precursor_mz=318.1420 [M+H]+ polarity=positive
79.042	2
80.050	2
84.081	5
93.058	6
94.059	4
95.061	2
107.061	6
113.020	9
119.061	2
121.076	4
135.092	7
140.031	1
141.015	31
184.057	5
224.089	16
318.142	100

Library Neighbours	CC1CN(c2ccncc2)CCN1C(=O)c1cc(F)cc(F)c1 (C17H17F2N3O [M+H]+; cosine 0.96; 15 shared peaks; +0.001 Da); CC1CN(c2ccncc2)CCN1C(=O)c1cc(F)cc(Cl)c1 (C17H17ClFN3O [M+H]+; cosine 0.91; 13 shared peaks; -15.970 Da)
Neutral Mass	317.1340
Formula	C17H17F2N3O
Precursor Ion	C17H18F2N3O+
Groups	amide; benzene ring; pyridine; piperazine; aryl fluoride
Smiles	CC1CN(c2ccncc2)CCN1C(=O)c1ccc(F)c(F)c1
Name	1-(3,4-difluorobenzoyl)-2-methyl-4-(pyridin-4-yl)piperazine
Instrument	Bruker timsTOF Pro 2
Collision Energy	stepped 20/40/60 eV
Ccs	175.9
